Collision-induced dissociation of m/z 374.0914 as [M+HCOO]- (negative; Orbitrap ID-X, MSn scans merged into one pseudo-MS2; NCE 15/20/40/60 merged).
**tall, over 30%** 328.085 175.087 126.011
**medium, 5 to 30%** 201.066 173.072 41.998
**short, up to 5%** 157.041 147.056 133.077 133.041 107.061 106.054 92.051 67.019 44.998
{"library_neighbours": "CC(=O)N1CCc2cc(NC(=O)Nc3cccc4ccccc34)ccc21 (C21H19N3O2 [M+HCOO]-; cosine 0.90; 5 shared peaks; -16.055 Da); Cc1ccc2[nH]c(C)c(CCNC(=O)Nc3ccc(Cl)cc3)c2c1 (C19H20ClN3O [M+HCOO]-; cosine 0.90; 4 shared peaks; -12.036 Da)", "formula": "C17H16ClN3O2", "fragments": "328.085 C17H15ClN3O2-, 175.087 C10H11N2O-, 173.072 C10H9N2O-, 126.011 C6H5ClN-, 41.998 CNO-", "neutral_losses": "CH2O2 (formic acid from the adduct) to 328.085", "diagnostic_ions": "41.998 = cyanate", "smiles": "O=C(Nc1ccc(Cl)cc1)Nc1ccc(N2CCCC2=O)cc1"}
